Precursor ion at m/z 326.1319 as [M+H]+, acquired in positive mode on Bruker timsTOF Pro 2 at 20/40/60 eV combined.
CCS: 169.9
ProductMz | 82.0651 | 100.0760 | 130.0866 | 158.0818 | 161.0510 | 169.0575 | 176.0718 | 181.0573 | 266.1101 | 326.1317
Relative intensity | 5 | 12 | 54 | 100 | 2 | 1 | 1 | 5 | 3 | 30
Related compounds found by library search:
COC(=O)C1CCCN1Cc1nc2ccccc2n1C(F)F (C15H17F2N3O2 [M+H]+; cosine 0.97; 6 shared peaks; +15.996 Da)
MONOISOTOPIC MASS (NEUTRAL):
325.1238
Identify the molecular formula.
C15H17F2N3O3
What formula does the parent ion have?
C15H18F2N3O3+
Which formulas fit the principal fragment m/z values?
266.1101 C13H14F2N3O+; 181.0573 C9H7F2N2+; 158.0818 C7H12NO3+; 130.0866 C6H12NO2+; 100.0760 C5H10NO+; 82.0651 C5H8N+
RDBE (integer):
8
Assigned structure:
COC(=O)C1CC(O)CN1Cc1nc2ccccc2n1C(F)F
